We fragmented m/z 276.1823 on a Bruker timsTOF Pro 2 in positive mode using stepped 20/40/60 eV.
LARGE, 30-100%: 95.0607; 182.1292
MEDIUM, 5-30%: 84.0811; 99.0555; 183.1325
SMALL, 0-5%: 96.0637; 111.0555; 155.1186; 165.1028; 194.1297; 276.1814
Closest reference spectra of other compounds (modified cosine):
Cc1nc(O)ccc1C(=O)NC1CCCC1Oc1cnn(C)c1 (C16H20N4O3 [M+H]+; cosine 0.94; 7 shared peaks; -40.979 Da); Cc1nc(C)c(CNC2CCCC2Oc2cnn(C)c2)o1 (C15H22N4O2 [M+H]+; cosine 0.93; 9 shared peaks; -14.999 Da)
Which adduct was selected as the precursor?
[M+H]+
Monoisotopic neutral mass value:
275.1746
What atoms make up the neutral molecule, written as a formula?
C14H21N5O
Resolved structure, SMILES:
Cc1n[nH]cc1CNC1CCCC1Oc1cnn(C)c1
